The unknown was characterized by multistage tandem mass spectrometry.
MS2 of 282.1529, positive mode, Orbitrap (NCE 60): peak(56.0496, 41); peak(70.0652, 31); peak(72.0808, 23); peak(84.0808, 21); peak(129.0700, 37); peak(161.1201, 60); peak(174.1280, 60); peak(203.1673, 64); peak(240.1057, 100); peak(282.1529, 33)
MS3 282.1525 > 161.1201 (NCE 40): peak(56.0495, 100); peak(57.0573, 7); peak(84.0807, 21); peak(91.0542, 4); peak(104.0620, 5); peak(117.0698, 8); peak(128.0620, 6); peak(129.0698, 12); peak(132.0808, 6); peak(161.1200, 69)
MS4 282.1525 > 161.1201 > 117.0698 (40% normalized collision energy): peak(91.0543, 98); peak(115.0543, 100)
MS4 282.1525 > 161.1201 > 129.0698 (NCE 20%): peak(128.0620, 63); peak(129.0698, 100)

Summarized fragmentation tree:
C15H24NO2S+ -(C4H9O2S)-> C11H15N+ -(C2H6N)-> C9H9+
C15H24NO2S+ -(C4H9O2S)-> C11H15N+ -(CH6N)-> C10H9+
1. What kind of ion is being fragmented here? [M+H]+
2. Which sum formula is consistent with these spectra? C15H23NO2S
3. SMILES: CCCN1CCC(c2cccc(S(C)(=O)=O)c2)CC1
4. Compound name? Pridopidine
